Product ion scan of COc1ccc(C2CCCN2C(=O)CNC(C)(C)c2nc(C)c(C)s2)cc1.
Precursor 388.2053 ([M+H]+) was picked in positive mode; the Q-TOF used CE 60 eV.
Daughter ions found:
strong (>30%): 154.0690 [C8H12NS+]
medium (5-30%): 87.0265 161.0971 [C11H13O+] 114.0377 [C5H8NS+]
weak (<5%): 146.0735 91.0547 [C7H7+] 121.0652 [C8H9O+] 126.0375
Collision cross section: 194.9
